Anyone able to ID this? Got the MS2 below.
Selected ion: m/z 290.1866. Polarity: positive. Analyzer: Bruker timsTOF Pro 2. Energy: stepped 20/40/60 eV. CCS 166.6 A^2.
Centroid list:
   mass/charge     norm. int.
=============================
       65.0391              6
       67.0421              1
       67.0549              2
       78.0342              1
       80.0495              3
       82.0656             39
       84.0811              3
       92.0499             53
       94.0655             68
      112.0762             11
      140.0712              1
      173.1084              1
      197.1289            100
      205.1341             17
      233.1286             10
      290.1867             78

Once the [M+H]+ adduct is accounted for, M = 290.1866 - 1.0073 = 289.1793 Da.
A 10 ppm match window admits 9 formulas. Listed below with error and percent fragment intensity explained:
C16H23N3O2 +1.0 ppm, 100%
C9H23N9S -1.3 ppm, 91%
C11H24ClN7 +4.0 ppm, 79%
C9H20FN9O +6.4 ppm, 100%
Equal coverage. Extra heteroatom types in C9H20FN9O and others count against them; C16H23N3O2 stands (+1.0 ppm, RDBE 7).
Annotated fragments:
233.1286 C13H17N2O2+, loss of C3H7N
205.1341 C12H17N2O+, loss of C4H7NO
197.1289 C10H17N2O2+, loss of C6H7N
112.0762 C6H10NO+, loss of C10H14N2O
94.0655 C6H8N+, loss of C10H16N2O2
92.0499 C6H6N+, loss of C10H18N2O2
82.0656 C5H8N+, loss of C11H16N2O2
Candidate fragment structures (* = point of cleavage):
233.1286 *C(=O)C(O)C1CCN(Cc2cccnc2)CC1
205.1341 *C(O)C1CCN(Cc2cccnc2)CC1
197.1289 *N1CCC(C(O)C(=O)NC2CC2)CC1
112.0762 *C(O)C1CCN(*)CC1
In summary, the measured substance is O=C(NC1CC1)C(O)C1CCN(Cc2cccnc2)CC1, of composition C16H23N3O2.
